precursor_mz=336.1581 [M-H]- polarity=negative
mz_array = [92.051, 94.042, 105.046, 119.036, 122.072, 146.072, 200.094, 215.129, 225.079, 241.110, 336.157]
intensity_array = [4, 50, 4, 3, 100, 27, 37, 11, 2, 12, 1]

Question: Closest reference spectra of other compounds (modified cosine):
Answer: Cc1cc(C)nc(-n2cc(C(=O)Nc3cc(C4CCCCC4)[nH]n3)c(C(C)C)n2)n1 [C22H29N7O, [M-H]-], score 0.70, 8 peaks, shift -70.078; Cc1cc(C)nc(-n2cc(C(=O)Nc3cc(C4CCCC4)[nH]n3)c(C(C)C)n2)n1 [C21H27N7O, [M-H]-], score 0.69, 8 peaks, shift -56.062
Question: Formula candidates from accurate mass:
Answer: C17H19N7O (+0.8 ppm), C13H24FN3O6 (+1.4 ppm), C12H25FN5O3P (-7.5 ppm), C14H29ClN3O2P (-9.5 ppm), C16H26ClF2NO2 (+10.0 ppm); 38 CHNOPSFCl formulas within 10 ppm
Question: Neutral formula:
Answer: C17H19N7O
Question: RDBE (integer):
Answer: 12
Question: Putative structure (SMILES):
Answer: Cc1cc(C)nc(-n2cc(C(=O)Nc3ccnnc3)c(C(C)C)n2)n1
Question: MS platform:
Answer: Bruker timsTOF Pro 2
Question: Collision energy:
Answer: 40 eV
Question: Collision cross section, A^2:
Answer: 192.3
